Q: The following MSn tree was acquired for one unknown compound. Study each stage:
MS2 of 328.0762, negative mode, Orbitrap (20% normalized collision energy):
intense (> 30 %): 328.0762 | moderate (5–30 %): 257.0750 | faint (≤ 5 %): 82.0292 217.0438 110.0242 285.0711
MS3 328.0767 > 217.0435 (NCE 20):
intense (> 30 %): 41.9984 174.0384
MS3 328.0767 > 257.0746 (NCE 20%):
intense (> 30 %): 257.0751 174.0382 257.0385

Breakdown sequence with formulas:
C16H14N3O3S- -(C5H5NO2)-> C11H9N2OS-
C16H14N3O3S- -(C2HNO2)-> C14H13N2OS-
Adduct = [M-H]-
Formula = C16H15N3O3S
Smiles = Cc1csc(-c2cccc(C(=O)NC3CCC(=O)NC3=O)c2)n1
